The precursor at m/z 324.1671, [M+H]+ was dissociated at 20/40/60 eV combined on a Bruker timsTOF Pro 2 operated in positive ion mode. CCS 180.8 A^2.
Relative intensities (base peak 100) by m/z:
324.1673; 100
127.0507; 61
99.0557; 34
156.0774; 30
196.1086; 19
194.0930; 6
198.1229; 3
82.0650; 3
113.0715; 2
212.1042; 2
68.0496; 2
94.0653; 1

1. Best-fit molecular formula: C14H21N5O4
2. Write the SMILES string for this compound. CCn1cc(OC2CN(CCN3C(=O)CNC3=O)CC2O)cn1
